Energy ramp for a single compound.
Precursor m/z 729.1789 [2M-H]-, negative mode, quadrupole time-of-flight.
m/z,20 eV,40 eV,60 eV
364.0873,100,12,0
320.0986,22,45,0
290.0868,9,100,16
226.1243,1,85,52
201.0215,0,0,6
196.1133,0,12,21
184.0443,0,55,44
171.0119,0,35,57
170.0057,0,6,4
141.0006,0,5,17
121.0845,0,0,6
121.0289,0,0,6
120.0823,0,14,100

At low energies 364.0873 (C17H18NO6S-) dominates the spectrum; 120.0823 (C8H10N-) does so at high energies.
{"fragments": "364.0873 C17H18NO6S-; 290.0868 C15H16NO3S-; 184.0443 C8H10NO2S-; 171.0119 C7H7O3S-; 120.0823 C8H10N-", "formula": "C17H19NO6S", "smiles": "COc1cc(S(=O)(=O)N(C)c2cccc(C)c2)cc(C(=O)O)c1OC"}
